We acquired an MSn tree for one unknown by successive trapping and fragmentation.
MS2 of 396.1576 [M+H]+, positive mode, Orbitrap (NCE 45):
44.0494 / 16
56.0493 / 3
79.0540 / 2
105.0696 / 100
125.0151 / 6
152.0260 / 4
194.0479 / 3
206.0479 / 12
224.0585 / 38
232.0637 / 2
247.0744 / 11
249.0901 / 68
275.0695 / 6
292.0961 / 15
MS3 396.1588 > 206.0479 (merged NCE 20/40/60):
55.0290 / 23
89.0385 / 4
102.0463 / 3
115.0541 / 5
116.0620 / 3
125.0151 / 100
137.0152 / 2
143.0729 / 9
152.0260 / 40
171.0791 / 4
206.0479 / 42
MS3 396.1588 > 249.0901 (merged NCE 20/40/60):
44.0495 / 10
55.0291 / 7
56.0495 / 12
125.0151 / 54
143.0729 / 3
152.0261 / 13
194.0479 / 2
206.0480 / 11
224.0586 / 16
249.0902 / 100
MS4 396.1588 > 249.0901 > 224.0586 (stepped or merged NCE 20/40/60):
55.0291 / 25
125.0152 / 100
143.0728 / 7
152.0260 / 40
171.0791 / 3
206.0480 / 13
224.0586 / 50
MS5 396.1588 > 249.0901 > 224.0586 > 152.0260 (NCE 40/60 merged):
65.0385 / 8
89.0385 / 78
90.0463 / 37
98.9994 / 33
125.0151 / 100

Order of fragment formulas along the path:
C21H23ClN5O+ -(C11H14N2O)-> C10H9ClN3+
C21H23ClN5O+ -(C9H9NO)-> C12H14ClN4+
Question: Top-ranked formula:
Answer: C21H22ClN5O
Question: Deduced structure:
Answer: CC(NC(=O)N1CCn2c(Cc3ccccc3Cl)nnc2C1)c1ccccc1
